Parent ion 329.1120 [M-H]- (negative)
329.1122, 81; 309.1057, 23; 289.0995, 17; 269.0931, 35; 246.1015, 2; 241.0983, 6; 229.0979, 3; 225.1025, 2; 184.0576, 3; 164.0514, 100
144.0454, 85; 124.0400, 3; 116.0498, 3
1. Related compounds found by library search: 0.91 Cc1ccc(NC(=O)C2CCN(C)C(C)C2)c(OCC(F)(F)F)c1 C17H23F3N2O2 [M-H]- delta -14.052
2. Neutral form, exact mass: 330.1191
3. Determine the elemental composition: C15H17F3N2O3
4. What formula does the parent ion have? C15H16F3N2O3-
5. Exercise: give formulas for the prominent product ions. 269.0931 C15H13N2O3-, 164.0514 C9H7FNO-, 144.0454 C9H6NO-
6. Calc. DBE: 7
7. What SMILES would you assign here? Cc1ccc(NC(=O)C2CC(=O)N(C)C2)c(OCC(F)(F)F)c1
8. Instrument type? Bruker timsTOF Pro 2
9. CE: 20 eV
10. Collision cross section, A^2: 175.6
